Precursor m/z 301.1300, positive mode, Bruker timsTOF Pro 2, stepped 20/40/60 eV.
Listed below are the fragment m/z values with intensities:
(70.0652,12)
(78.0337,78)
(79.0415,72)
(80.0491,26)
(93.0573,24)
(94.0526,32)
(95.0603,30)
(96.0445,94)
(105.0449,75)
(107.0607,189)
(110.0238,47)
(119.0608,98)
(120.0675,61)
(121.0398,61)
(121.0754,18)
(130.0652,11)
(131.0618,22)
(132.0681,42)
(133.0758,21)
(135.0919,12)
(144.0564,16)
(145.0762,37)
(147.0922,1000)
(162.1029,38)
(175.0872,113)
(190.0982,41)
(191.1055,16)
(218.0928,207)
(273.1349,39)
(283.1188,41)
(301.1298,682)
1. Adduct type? [M+H]+
2. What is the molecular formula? C15H16N4O3
3. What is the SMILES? Cc1cc(C(=O)NC2CCCN(c3cccnc3)C2=O)no1
